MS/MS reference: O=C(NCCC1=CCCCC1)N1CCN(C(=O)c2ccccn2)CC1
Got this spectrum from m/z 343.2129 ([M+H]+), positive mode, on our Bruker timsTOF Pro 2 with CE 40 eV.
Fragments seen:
high, >30%: 149.0714 [C8H9N2O+] 106.0292 [C6H4NO+] 78.0341 [C5H4N+]. mid, 5-30%: 192.1135 [C10H14N3O+] 218.0927 [C11H12N3O2+] 174.1029 [C10H12N3+] 105.0454 [C6H5N2+] 175.0870 [C10H11N2O+].
CCS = 182.5
